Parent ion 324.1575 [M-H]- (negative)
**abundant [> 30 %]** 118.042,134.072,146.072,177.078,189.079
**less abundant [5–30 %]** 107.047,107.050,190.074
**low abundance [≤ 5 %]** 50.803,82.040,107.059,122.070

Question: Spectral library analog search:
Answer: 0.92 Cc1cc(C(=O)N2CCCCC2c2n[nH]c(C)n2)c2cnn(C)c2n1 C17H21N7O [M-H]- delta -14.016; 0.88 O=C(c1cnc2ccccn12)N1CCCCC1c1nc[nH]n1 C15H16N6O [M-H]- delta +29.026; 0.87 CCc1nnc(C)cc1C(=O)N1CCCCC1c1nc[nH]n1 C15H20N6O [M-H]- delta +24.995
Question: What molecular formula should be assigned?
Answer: C16H19N7O
Question: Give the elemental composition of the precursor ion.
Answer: C16H18N7O-
Question: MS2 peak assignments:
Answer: 107.059 C6H7N2-; 107.047 C5H5N3-
Question: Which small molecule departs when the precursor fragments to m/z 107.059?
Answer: C10H11N5O
Question: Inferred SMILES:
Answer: n1c(C)cc(C(=O)N2CCCCC2c2nc[nH]n2)c2cnn(C)c12
Question: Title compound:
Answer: 1-{1,6-dimethyl-1H-pyrazolo[3,4-b]pyridine-4-carbonyl}-2-(1H-1,2,4-triazol-3-yl)piperidine
Question: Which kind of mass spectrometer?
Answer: Bruker timsTOF Pro 2
Question: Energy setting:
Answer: 40 eV
Question: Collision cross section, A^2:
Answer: 190.5
